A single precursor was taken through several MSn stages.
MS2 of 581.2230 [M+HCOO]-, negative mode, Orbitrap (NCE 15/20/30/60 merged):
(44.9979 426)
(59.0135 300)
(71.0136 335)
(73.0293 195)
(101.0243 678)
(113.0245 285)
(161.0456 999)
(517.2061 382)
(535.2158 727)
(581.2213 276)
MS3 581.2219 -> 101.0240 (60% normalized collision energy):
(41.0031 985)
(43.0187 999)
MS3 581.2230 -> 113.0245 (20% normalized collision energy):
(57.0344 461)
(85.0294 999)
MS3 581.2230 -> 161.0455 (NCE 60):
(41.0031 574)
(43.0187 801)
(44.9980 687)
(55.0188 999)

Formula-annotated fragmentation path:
C28H37O13- -(C24H32O10)-> C4H5O3-
C28H37O13- -(C23H32O10)-> C5H5O3-
C28H37O13- -(C22H28O8)-> C6H9O5-
Q: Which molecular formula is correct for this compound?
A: C27H36O11
Q: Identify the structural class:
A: 2-arylbenzofuran flavonoids
Q: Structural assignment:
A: COc1ccc(C2Oc3c(OC)cc(CCCO)cc3C2COC2OC(CO)C(O)C(O)C2O)cc1OC
Q: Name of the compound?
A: [2-(3,4-Dimethoxyphenyl)-5-(3-hydroxypropyl)-7-methoxy-2,3-dihydro-1-benzofuran-3-yl]methyl hexopyranoside
